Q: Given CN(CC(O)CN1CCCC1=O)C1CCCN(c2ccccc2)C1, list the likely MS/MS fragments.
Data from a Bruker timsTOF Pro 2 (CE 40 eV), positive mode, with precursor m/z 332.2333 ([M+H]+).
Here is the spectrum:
104.0497	4	C7H6N+
132.0814	13	C9H10N+
158.0971	11	C11H12N+
160.1129	100	C11H14N+
Ion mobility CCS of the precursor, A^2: 178.2
